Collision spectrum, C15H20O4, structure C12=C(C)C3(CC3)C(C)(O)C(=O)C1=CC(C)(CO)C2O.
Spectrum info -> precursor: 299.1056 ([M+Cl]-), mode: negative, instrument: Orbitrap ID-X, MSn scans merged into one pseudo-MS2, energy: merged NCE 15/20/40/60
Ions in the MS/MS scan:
- STRONG (above 30% of base peak): 299.104 / 59.014 / 71.014
- MEDIUM (5-30%): 89.024 / 44.998 / 113.025 / 85.029 / 101.024
